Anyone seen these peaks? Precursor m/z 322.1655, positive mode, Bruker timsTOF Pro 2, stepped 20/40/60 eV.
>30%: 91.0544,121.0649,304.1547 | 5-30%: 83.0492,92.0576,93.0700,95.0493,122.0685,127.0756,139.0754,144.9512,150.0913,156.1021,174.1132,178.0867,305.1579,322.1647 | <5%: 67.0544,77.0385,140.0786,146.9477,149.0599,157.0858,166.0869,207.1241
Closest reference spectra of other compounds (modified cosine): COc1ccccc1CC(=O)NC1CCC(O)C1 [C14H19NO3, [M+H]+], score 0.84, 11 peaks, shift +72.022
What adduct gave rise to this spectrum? [M+H]+
Exact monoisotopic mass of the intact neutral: 321.1576
From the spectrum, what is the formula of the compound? C17H23NO5
Losses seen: H2O (water) to 304.1547
Give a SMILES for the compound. COc1ccccc1CC(=O)NCC(C(=O)O)C1CCOCC1
